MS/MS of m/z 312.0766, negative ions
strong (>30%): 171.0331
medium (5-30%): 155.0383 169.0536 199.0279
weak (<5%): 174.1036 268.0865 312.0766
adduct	[M-H]-
formula	C13H16ClN3O4
smiles	CC(C)c1ncc(Cl)c(C(=O)N2CCOCC2C(=O)O)n1
instrument	Bruker timsTOF Pro 2
collision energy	stepped 20/40/60 eV
ccs	242.1
